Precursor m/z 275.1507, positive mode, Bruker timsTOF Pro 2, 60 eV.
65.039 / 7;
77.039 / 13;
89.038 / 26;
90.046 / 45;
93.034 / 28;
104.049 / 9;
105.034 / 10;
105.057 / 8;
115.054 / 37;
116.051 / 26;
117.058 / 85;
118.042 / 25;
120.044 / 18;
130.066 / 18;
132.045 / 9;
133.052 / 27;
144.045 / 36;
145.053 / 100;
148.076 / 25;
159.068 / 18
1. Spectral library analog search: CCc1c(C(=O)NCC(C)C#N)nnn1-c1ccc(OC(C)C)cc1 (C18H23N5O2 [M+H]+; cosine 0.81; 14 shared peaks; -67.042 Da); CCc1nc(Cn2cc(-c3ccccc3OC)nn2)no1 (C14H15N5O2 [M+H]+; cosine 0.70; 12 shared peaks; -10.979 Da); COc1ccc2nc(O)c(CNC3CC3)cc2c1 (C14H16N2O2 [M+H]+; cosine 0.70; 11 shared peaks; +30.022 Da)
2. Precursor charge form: [M+H]+
3. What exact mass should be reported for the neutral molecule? 274.1430
4. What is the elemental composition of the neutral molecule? C14H18N4O2
5. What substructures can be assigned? amide, benzene ring
6. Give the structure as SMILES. CCc1c(C(N)=O)nnn1-c1ccc(OC(C)C)cc1
